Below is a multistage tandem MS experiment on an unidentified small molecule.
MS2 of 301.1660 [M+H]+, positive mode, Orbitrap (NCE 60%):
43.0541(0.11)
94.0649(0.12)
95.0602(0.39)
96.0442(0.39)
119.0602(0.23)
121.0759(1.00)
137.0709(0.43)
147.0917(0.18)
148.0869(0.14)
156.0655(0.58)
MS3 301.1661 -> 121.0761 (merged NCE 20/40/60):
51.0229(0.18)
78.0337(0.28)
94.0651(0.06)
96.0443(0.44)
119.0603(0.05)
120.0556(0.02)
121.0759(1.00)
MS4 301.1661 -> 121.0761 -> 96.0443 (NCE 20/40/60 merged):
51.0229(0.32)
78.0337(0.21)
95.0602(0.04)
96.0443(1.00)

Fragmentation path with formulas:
C16H21N4O2+ -(C9H12N2O2)-> C7H9N2+
Formula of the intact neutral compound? C16H20N4O2. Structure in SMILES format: CC(C)c1cc(C(=O)N2CCN(c3ccccn3)CC2)no1.
